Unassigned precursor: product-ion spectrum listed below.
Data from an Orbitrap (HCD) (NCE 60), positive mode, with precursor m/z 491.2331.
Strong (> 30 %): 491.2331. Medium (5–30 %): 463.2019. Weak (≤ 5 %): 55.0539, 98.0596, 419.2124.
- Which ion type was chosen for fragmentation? [M]+
- Suggest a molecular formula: C32H31N2O3+
- Annotation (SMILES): O=C(O)c1ccccc1C1=c2cc3c4c(c2Oc2c1cc1c5c2CCCN5CCC1)CCC[N+]=4CCC3
